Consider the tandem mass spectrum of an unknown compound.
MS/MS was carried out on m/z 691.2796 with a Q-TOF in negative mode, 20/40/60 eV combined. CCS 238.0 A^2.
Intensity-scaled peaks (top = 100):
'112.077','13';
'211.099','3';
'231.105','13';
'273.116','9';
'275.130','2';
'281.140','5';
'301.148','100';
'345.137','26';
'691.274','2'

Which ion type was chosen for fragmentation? [2M-H]-. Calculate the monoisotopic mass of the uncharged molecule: 346.1441. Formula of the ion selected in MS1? C34H37F2N8O6-. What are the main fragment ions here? 345.137 C17H18FN4O3-; 231.105 C12H12FN4-; 112.077 C6H10NO-. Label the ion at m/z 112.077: C6H10NO-. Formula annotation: C17H19FN4O3. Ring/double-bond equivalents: 10. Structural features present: carboxylic acid, amide, benzene ring, aryl fluoride. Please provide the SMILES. n1nc2n(c1Cc1ccccc1F)CCN(C(=O)C(C)(C)C(=O)O)C2. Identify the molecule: 3-{3-[(2-fluorophenyl)methyl]-5H,6H,7H,8H-[1,2,4]triazolo[4,3-a]pyrazin-7-yl}-2,2-dimethyl-3-oxopropanoic acid.
